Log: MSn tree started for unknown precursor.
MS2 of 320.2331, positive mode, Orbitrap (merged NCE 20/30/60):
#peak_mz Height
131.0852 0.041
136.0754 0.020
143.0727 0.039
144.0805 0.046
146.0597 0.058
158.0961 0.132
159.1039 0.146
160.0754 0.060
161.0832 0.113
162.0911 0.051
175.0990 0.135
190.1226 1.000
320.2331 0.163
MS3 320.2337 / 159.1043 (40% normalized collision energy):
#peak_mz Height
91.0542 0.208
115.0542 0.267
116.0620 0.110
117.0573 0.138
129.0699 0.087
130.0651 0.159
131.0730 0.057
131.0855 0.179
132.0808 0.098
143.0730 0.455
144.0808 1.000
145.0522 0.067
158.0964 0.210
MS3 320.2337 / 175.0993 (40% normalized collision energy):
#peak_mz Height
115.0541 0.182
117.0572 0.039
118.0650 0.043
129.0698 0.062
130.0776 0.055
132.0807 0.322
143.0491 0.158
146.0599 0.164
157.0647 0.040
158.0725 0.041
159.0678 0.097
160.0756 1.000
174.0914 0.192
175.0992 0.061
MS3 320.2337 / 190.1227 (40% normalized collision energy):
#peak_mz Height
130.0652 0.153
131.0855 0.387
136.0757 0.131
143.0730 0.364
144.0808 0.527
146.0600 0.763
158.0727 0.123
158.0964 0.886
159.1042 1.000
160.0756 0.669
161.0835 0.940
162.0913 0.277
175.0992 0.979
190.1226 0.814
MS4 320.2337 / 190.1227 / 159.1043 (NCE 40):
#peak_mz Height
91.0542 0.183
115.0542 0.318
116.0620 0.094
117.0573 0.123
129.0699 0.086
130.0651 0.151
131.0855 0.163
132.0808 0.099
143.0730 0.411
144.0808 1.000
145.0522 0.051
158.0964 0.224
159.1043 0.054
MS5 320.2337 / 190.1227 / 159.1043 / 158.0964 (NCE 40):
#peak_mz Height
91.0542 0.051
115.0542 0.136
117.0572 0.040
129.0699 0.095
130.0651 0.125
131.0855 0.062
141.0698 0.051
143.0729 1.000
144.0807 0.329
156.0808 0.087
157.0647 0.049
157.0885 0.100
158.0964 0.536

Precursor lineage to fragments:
C18H30N3O2+, minus C7H17N2O2 gives C11H13N+
C18H30N3O2+, minus C7H17N2O gives C11H13NO+
C18H30N3O2+, minus C6H14N2O gives C12H16NO+, minus CH3O gives C11H13N+, minus H gives C11H12N+
Adduct	[M+H]+
Formula	C18H29N3O2
Smiles	COc1c(N)ccc2c1CCCC(N1CCN(CCO)CC1)C2
